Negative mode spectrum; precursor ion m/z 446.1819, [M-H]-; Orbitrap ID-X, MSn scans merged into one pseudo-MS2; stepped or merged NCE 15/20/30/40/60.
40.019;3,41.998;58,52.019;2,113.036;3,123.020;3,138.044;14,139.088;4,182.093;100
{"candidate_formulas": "C22H24F3N5O2 (+2.2 ppm), C24H25N5O4 (-3.3 ppm), C17H25ClF3N9 (+4.1 ppm); 78 CHNOPSFCl formulas within 5 ppm", "formula": "C24H25N5O4", "fragments": "182.093 C8H12N3O2-; 139.088 C7H11N2O-; 138.044 C6H6N2O2-; 41.998 CNO-", "smiles": "CN1C(=O)NC2(CCN(C(=O)Nc3cccc(C(=O)N4CCc5ccccc54)c3)CC2)C1=O"}
